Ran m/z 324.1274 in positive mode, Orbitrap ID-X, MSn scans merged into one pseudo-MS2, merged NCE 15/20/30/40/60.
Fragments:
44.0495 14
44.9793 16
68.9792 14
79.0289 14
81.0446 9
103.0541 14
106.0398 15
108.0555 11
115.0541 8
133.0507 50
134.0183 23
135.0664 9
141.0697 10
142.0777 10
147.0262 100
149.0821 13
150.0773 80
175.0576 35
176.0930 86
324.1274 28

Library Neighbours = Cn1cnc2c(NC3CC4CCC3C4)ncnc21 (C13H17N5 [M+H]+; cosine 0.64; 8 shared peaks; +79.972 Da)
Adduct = [M+H]+
Neutral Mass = 323.1205
Candidate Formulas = C15H19FN3O2P (+0.7 ppm), C17H17N5S (-1.1 ppm), C14H23F2NOS2 (+3.7 ppm), C14H24ClFNO2P (-4.9 ppm); 22 CHNOPSFCl formulas within 5 ppm
Formula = C17H17N5S
Fragments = 176.0930 C8H10N5+; 175.0576 C11H11S+; 150.0773 C6H8N5+; 147.0262 C9H7S+; 135.0664 C6H7N4+; 134.0183 C8H6S+; 133.0507 C6H5N4+; 44.0495 C2H6N+
Rdbe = 12
Smiles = CC(Cc1csc2ccccc12)Nc1ncnc2c1ncn2C
